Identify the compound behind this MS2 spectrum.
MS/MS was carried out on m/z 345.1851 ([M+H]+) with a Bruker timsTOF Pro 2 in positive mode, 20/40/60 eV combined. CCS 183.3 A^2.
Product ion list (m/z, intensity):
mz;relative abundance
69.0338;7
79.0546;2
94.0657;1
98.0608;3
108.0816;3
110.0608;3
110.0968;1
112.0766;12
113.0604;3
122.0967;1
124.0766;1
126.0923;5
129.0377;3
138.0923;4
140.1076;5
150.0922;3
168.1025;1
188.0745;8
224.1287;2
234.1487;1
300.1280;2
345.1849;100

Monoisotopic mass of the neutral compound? 344.1770. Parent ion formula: C16H29N2O4S+. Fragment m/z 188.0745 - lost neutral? C8H15NO2. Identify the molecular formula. C16H28N2O4S. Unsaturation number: 4. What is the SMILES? CCN=S1(=O)CCC2(CC1)CN(C(=O)C1CCOC1C)CCO2. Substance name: 9-(ethylimino)-4-(2-methyloxolane-3-carbonyl)-1-oxa-9lambda6-thia-4-azaspiro[5.5]undecan-9-one.
